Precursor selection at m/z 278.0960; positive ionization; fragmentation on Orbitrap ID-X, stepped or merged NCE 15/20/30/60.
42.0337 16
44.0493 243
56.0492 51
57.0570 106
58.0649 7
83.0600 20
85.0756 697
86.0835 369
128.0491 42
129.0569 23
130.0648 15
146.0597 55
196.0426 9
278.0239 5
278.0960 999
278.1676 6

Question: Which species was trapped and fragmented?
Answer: [M+H]+
Question: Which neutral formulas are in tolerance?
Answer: C13H15N3O2S (+0.8 ppm), C8H18F2NO5P (-1.2 ppm), C21H11N (-1.5 ppm), C12H17ClFNO3 (+2.3 ppm), C8H16ClN7S (+3.9 ppm); 15 CHNOPSFCl formulas within 5 ppm
Question: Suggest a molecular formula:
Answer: C13H15N3O2S
Question: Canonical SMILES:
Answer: O=S(=O)(c1cccc2ncccc12)N1CCNCC1
